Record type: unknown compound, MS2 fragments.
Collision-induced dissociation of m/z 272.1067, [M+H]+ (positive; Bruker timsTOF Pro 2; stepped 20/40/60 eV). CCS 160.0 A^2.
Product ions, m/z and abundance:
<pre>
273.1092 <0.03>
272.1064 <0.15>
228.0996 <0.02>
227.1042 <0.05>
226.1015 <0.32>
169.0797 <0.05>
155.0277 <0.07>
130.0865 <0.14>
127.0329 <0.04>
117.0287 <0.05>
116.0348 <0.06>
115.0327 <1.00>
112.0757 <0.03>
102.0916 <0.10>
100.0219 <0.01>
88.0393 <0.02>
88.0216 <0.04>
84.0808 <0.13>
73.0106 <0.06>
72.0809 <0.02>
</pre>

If [M+H]+ is correct, the neutral compound is 272.1067 - 1.0073 = 271.0994 Da.
Mass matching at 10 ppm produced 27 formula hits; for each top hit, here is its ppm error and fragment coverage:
C11H17N3O3S +1.3 ppm, 93%
C9H19F2N3S2 +2.1 ppm, 56%
C8H18FN3O4S -2.9 ppm, 72%
C6H18ClN7OS +4.5 ppm, 62%
C9H14FN7S -7.8 ppm, 60%
We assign C11H17N3O3S, which fits the MS/MS peaks best (+1.3 ppm; RDBE = 5).
Fragments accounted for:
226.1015 C10H16N3OS+, loss of formic acid (or H2O + CO) (CH2O2)
130.0865 C6H12NO2+, loss of C5H6N2OS
115.0327 C4H7N2S+, loss of C7H11NO3
102.0916 C5H12NO+, loss of C6H6N2O2S
84.0808 C5H10N+, loss of C6H8N2O3S
Match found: C11H17N3O3S / CCCC(NCC(=O)Nc1nc(C)cs1)C(=O)O
